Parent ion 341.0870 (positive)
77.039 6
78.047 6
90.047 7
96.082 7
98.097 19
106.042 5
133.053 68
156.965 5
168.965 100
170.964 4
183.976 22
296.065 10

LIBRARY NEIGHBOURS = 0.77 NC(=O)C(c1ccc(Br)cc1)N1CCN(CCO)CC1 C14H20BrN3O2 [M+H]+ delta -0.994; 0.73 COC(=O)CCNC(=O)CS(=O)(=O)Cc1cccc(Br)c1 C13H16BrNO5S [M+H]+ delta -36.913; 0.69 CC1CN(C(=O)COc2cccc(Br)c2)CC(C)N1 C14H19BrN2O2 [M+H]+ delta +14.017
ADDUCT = [M+H]+
FORMULA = C15H21BrN2O2
FRAGMENTS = 296.065 C14H19BrNO+; 183.976 C7H7BrN+; 168.965 C7H6Br+; 133.053 C8H7NO+; 98.097 C6H12N+; 96.082 C6H10N+; 78.047 C6H6+; 77.039 C6H5+
RDBE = 6
SMILES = COCC1CCN(C(C(N)=O)c2cccc(Br)c2)CC1
INSTRUMENT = Bruker timsTOF Pro 2
COLLISION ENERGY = 60 eV
CCS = 170.7
